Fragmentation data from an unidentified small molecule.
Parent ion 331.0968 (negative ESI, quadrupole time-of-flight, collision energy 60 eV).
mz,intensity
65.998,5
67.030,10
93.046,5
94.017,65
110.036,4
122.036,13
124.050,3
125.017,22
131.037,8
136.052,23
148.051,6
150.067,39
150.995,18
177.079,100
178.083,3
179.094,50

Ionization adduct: [M-H]-. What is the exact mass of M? 332.1040. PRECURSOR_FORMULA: C16H16ClN4O2-. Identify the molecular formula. C16H17ClN4O2. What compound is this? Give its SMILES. O=C(Cc1ccccc1Cl)N1CCN(C(=O)c2cn[nH]c2)CC1.
